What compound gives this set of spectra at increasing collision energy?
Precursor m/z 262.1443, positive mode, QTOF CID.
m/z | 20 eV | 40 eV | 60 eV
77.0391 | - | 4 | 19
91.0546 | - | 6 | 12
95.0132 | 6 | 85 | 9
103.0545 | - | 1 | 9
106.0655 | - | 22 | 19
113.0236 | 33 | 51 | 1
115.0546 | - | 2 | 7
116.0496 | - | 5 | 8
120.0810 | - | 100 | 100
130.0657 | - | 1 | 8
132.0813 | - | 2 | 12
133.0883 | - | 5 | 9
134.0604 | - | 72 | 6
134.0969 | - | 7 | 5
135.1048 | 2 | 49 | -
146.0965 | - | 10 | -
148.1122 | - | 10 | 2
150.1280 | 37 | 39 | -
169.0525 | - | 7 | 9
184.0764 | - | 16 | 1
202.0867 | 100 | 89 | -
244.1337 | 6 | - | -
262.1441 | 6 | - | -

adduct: [M+H]+
formula: C15H19NO3
smiles: CC(C)c1ccc(N(C)C(=O)C2(C(=O)O)CC2)cc1
name: 1-{methyl[4-(propan-2-yl)phenyl]carbamoyl}cyclopropane-1-carboxylic acid
